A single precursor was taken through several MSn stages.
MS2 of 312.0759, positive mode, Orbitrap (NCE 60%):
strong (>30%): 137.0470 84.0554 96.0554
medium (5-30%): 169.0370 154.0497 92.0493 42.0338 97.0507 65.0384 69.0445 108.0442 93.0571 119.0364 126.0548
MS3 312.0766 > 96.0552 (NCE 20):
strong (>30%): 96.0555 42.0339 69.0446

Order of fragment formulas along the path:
C11H14N5O4S+ -(C7H8N2O4S)-> C4H6N3+
Precursor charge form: [M+H]+
What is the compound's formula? C11H13N5O4S
Canonical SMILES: Cc1ncc(S(=O)(=O)NCc2nncn2C)cc1C(=O)O
